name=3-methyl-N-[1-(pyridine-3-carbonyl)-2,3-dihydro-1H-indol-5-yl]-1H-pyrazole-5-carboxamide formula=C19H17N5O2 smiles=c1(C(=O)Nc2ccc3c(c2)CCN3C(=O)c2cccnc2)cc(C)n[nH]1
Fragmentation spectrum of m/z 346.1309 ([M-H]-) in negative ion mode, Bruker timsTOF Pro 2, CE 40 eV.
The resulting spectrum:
78.0346=21 "C5H4N-"; 81.0459=97 "C4H5N2-"; 156.0685=23; 185.0349=34 "C10H5N2O2-"; 186.0661=15 "C10H8N3O-"; 239.0955=52; 262.0986=73; 264.0779=100 "C15H10N3O2-"
Ion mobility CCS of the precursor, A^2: 193.3
